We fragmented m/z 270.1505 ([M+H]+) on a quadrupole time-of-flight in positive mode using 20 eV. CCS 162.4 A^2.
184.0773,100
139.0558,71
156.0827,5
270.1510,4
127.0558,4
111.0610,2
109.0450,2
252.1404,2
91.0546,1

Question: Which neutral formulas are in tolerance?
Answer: C14H20FNO3 (+1.9 ppm), C11H25Cl2N3 (+2.5 ppm), C12H22F3NS (+2.7 ppm), C7H17F2N7O2 (+7.6 ppm); 16 CHNOPSFCl formulas within 10 ppm
Question: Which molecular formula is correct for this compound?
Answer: C14H20FNO3
Question: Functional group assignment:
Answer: amide, alcohol, benzene ring, aryl fluoride
Question: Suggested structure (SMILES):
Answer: CCC(C)(CO)NC(=O)COc1cc(C)ccc1F
